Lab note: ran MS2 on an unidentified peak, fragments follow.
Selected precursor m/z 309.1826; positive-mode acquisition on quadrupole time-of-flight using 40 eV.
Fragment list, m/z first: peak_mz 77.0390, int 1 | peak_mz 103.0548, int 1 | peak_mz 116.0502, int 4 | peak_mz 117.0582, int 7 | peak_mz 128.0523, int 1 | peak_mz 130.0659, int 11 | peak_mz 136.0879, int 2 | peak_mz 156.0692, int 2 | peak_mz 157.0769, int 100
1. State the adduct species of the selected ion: [M+H]+
2. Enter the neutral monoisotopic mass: 308.1749
3. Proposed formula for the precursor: C17H21N6+
4. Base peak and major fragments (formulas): 157.0769 C10H9N2+
5. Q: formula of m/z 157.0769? C10H9N2+
6. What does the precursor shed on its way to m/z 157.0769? C7H12N4
7. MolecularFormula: C17H20N6
8. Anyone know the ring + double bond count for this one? 11
9. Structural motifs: secondary amine; benzene ring; pyrazole
10. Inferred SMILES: n1(-c2ccccc2)ccc(CNC2CCc3nc(C)nn3C2)n1
